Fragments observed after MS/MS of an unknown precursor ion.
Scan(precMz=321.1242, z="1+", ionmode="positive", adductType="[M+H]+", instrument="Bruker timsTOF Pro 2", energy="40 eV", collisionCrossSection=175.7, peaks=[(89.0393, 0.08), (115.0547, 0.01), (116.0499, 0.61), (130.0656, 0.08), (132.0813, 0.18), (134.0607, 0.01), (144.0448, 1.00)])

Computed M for [M+H]+: 321.1242 - 1.0073 = 320.1169
Entry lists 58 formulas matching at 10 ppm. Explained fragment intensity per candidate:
C12H16N8OS +0.5 ppm, 100%
C16H17FN2O4 -1.0 ppm, 100%
C19H16N2O3 +2.6 ppm, 100%
C14H17ClN6O +5.3 ppm, 100%
Tie-break: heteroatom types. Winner C19H16N2O3 (+2.6 ppm, RDBE 13); runner-up C12H16N8OS needs more element kinds.
With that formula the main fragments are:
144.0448 C9H6NO+, loss of C10H11NO2
132.0813 C9H10N+, loss of C10H7NO3
130.0656 C9H8N+, loss of C10H9NO3
116.0499 C8H6N+, loss of C11H11NO3
89.0393 C7H5+, loss of C12H12N2O3
Record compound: 2-[3-(cyanomethyl)benzoyl]-1,2,3,4-tetrahydroisoquinoline-3-carboxylic acid [C19H16N2O3] N#CCc1cccc(C(=O)N2Cc3ccccc3CC2C(=O)O)c1
